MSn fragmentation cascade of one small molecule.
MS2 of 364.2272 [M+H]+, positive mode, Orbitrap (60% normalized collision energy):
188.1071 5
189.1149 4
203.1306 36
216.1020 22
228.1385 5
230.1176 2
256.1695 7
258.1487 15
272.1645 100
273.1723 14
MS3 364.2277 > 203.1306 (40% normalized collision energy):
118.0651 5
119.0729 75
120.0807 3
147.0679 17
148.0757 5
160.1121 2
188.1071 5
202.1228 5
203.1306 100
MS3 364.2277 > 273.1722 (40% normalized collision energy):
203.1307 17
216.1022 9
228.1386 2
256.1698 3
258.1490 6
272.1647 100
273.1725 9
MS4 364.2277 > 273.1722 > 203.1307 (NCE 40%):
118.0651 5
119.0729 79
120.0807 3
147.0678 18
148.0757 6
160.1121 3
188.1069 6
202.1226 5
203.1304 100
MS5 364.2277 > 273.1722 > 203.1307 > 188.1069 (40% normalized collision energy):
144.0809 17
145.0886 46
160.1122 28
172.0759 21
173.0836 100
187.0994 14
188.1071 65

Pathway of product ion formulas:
C24H30NO2+ -(C11H13O)-> C13H17NO+
C24H30NO2+ -(C7H7)-> C17H23NO2+ -(C4H6O)-> C13H17NO+ -(CH3)-> C12H14NO+
Anyone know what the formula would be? C24H29NO2. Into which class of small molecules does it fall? Organoheterocyclic compounds > Quinolines and derivatives > Benzoquinolines. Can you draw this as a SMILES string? CC1(C)CC(=O)C2=C(C1)NC1=C(C(=O)CC(C)(C)C1)C2Cc1ccccc1. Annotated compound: 9-Benzyl-3,3,6,6-tetramethyl-3,4,6,7,9,10-hexahydro-1,8(2H,5H)-acridinedione.
